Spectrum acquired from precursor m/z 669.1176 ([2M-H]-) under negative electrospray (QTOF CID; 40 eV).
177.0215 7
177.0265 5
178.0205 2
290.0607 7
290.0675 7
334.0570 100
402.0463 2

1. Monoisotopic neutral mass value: 335.0628
2. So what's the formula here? C16H14FNO4S
